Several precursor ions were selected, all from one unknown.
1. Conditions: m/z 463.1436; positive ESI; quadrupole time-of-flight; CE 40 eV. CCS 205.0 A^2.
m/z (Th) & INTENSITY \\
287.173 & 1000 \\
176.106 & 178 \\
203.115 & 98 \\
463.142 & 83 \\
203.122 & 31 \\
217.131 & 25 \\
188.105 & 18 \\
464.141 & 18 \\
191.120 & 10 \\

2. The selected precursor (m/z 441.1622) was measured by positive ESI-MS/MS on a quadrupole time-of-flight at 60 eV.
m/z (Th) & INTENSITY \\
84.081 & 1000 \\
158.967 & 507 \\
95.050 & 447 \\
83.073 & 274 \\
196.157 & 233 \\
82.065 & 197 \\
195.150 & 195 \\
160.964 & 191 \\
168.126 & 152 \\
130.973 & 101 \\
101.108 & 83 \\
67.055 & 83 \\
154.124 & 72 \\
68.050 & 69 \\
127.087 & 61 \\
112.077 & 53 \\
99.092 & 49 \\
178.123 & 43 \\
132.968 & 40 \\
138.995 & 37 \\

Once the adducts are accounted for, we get 440.1544 from 463.1436 as [M+Na]+; 440.1549 from 441.1622 as [M+H]+.
- what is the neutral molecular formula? C21H29ClN2O4S
- Determine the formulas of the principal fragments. from the [M+H]+ precursor, 196.157 C11H20N2O+, 158.967 C6H4ClOS+, 95.050 C6H7O+, 84.081 C5H10N+, 83.073 C5H9N+
- Inferred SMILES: CC(C)C(=O)N1CCC(NC(=O)C2(S(=O)(=O)c3ccc(Cl)cc3)CCCC2)CC1
